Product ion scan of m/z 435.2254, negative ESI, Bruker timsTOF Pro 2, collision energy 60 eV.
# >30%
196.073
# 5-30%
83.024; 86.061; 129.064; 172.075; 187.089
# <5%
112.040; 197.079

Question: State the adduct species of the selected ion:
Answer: [M+HCOO]-
Question: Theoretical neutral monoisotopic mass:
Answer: 390.2267
Question: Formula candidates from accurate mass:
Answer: C20H30N4O4 (+1.3 ppm), C23H29F3N2 (-2.8 ppm), C16H26N10O2 (+8.1 ppm); 48 CHNOPSFCl formulas within 10 ppm
Question: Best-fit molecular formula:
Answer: C20H30N4O4
Question: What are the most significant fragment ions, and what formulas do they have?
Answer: 196.073 C8H10N3O3-; 187.089 C11H11N2O-; 172.075 C11H10NO-; 86.061 C4H8NO-; 83.024 C3H3N2O-
Question: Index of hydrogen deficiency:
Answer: 8
Question: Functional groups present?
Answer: urea, benzene ring, morpholine
Question: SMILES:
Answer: CC(c1ccccc1)C(CNC(=O)N1CCOCC1)NC(=O)N1CCOCC1
